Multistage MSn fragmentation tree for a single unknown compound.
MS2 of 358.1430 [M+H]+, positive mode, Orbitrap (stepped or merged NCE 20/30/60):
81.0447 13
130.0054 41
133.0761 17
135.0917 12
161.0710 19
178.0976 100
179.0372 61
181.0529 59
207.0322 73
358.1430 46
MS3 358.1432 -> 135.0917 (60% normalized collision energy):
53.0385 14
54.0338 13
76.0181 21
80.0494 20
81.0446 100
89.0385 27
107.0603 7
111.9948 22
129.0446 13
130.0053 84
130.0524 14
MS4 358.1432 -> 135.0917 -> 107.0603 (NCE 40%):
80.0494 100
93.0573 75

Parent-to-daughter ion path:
C18H21ClN5O+ -(C10H10ClN3O)-> C8H11N2+ -(C2H4)-> C6H7N2+
Anyone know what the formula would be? C18H20ClN5O. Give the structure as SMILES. CCc1nc2ccc(Cl)cn2c1C(=O)N1CCCC(c2ccn[nH]2)C1. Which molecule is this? 1-{6-chloro-2-ethylimidazo[1,2-a]pyridine-3-carbonyl}-3-(1H-pyrazol-5-yl)piperidine.
